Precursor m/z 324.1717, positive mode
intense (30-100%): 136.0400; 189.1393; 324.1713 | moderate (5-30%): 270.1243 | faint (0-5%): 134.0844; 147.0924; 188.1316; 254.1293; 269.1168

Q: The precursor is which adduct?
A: [M+H]+
Q: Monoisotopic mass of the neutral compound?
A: 323.1634
Q: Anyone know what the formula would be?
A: C19H21N3O2
Q: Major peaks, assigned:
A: 270.1243 C15H16N3O2+, 189.1393 C12H17N2+, 136.0400 C7H6NO2+
Q: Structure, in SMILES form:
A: C(C1CC1)N1CCN(C(=O)c2ccc(C)[nH]c2=O)c2ccccc21
Q: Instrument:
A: Bruker timsTOF Pro 2
Q: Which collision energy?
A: 20 eV
